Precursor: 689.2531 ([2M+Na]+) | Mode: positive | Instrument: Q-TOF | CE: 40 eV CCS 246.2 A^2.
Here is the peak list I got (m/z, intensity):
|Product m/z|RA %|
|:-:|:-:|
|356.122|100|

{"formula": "C16H19N3O5"}
